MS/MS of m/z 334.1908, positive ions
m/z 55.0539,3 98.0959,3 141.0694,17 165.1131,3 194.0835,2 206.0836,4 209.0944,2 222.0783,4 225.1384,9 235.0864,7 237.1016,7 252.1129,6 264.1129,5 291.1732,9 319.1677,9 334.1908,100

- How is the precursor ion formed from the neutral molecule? [M+H]+
- Assigned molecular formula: C21H23N3O
- Which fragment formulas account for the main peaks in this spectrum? 319.1677 C20H21N3O+; 237.1016 C15H13N2O+; 235.0864 C15H11N2O+
- Annotated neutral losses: CH3 (a methyl radical) to 319.1677
- Substructures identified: methoxy, benzene ring, piperidine, pyrimidine
- What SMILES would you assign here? c12ccccc1nc(-c1ccc(OC)cc1)nc2N1CCCC(C)C1
- Which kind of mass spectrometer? Orbitrap ID-X
- Collision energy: merged NCE 20/60
